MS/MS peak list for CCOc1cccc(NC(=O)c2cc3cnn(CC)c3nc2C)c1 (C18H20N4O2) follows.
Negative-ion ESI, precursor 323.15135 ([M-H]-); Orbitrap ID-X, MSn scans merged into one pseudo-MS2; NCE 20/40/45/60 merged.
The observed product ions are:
#Mass	norm. int. (%)
41.01437	15
41.99838	25
65.01444	7
89.01453	5
90.03492	5
116.02551	5
131.04896	19
132.05672	100
134.02473	46
160.08813	46
293.10444	3
323.15064	76
